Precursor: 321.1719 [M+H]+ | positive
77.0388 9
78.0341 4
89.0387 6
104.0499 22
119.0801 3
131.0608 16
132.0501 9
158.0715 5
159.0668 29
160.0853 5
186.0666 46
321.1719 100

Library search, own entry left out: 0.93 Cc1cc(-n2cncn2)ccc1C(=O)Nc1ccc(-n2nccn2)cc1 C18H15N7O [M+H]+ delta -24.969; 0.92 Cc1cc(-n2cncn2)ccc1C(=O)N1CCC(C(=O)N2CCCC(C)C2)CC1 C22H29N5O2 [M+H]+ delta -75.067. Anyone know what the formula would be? C19H20N4O. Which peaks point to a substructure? 77.0388 = phenyl. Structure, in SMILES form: CCc1cccc(C)c1NC(=O)c1ccc(-n2cncn2)c(C)c1. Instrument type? Bruker timsTOF Pro 2. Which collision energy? 20/40/60 eV combined. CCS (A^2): 182.9.
